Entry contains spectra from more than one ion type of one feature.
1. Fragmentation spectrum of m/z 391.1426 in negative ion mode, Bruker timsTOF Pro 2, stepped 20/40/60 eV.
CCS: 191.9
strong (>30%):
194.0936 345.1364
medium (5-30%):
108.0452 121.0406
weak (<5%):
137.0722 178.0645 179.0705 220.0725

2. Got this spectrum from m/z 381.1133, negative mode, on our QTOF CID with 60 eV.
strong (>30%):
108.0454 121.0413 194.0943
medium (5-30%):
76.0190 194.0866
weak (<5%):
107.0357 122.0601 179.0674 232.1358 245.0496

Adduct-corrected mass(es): 346.1444 from 391.1426 as [M+HCOO]-; 346.1439 from 381.1133 as [M+Cl]-.
- Assigned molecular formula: C17H19FN4O3
- Give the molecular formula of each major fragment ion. from the [M+Cl]- precursor, 108.0454 C6H6NO-; 76.0190 C5H2N-
- SMILES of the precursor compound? COc1ccc(CNC(=O)CNC(=O)NCc2ccc(F)cc2)cn1
